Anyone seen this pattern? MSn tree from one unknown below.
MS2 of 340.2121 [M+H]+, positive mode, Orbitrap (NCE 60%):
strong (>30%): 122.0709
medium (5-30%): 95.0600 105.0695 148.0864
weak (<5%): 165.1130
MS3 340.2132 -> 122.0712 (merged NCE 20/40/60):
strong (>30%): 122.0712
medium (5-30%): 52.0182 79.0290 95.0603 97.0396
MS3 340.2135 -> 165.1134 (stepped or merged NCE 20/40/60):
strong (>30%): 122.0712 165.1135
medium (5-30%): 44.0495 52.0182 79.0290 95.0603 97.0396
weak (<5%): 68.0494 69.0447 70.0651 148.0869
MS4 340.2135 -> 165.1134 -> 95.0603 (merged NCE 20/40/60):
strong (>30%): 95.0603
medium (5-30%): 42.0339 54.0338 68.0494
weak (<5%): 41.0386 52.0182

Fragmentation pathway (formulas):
C19H26N5O+ -(C13H18N2O)-> C6H8N3+
C19H26N5O+ -(C11H13NO)-> C8H13N4+ -(C3H6N2)-> C5H7N2+
Formula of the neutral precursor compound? C19H25N5O. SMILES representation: c1cnc(N2CCN(C(=O)NC(C)Cc3ccccc3C)CC2)cn1.
